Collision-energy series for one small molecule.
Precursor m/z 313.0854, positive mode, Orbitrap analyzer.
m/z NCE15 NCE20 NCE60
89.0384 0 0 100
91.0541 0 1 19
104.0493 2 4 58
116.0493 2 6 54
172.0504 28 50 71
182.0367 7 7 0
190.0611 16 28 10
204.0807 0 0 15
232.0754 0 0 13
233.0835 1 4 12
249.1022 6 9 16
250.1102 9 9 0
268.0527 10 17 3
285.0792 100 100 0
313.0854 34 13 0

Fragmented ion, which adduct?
[M+H]+
What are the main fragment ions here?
172.0504 C9H6N3O+, 116.0493 C8H6N+, 104.0493 C7H6N+, 91.0541 C7H7+, 89.0384 C7H5+
Determine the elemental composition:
C16H13ClN4O
Structure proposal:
Cc1ccc(NC(=O)c2n[nH]nc2-c2ccccc2)cc1Cl
